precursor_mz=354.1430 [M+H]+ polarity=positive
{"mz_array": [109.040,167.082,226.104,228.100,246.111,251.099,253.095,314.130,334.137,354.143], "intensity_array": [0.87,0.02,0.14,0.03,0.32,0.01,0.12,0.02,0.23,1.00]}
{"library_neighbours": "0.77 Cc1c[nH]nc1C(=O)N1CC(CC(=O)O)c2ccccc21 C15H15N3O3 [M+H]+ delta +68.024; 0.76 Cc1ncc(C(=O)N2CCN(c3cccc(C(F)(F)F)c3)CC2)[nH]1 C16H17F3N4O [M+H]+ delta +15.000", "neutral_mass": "353.1351", "candidate_formulas": "C17H18F3N3O2 (+1.7 ppm), C12H19ClF3N7 (+4.2 ppm), C12H24F4NO4P (-6.2 ppm); 70 CHNOPSFCl formulas within 10 ppm", "formula": "C17H18F3N3O2", "smiles": "Cc1[nH]ncc1C(=O)N1CC(c2cccc(C(F)(F)F)c2)OCC1C", "instrument": "Bruker timsTOF Pro 2", "collision_energy": "20 eV", "ccs": "174.7"}
